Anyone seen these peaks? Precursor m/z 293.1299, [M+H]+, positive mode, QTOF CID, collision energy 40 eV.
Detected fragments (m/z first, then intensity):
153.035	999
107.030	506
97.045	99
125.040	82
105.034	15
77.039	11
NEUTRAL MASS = 292.1223
FORMULA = C15H17FN2O3
RDBE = 8
SMILES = O=C1NCC2C1CCCN2C(=O)c1ccc(CO)c(F)c1
NAME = (4aR,7aS)-1-[3-fluoro-4-(hydroxymethyl)benzoyl]-octahydro-1H-pyrrolo[3,4-b]pyridin-5-one
